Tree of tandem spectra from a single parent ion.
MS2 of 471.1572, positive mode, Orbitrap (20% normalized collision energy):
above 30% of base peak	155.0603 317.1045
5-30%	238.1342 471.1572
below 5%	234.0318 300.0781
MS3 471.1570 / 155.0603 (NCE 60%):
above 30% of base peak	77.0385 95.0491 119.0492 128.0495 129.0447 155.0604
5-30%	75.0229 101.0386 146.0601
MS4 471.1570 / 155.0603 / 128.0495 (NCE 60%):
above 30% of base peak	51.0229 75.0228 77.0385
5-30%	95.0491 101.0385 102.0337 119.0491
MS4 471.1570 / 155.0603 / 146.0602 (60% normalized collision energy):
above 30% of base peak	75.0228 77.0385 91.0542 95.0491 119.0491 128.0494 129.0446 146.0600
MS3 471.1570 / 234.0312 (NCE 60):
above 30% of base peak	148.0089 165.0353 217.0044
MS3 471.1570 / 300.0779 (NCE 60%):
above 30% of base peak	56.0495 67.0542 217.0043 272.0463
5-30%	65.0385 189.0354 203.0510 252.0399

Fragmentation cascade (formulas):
C23H22F3N6S+, minus C13H15F3N4S gives C10H7N2+, minus CHN gives C9H6N+
C23H22F3N6S+, minus C15H15N3 gives C8H7F3N3S+
C23H22F3N6S+, minus C10H9N3 gives C13H13F3N3S+
{"adduct": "[M+H]+", "formula": "C23H21F3N6S", "smiles": "N#Cc1cc2cc(CN3CCC(Nc4ncnc5sc(CC(F)(F)F)cc45)CC3)ccc2[nH]1"}
